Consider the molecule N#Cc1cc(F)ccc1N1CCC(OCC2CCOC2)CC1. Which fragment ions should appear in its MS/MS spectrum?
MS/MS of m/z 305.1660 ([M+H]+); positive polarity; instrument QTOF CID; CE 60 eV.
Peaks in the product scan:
mass/charge|Relative intensity|ion
95.030|22|C6H4F+
120.025|11|C7H3FN+
122.041|53|C7H5FN+
135.048|6|C8H6FN+
147.036|24|C8H4FN2+
148.056|5|C9H7FN+
149.052|100|C8H6FN2+
161.058|7|
185.064|17|C12H8FN+
186.070|11|C12H9FN+
187.068|11|C11H8FN2+
